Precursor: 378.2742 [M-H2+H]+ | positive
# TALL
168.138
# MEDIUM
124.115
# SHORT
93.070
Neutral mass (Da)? 379.2835
Top-ranked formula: C21H37N3O3
Parent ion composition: C21H36N3O3+
Identify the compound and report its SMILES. N(C)(C(=O)C1CCN(C(=O)CN2CCC3(CCOCC3)CC2)CC1)C(C)C
Instrument: Bruker timsTOF Pro 2
Energy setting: 60 eV
CCS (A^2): 192.0
